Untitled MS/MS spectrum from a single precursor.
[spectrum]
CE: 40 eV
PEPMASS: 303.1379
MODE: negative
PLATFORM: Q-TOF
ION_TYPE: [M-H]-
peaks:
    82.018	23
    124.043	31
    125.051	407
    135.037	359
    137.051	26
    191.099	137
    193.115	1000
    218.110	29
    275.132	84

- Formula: C14H17FN6O
- Identify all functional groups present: amide, aniline nitrogen, benzene ring, piperidine, aryl fluoride
- Candidate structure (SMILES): O=C(Cn1cnnn1)Nc1cc(F)ccc1N1CCCCC1
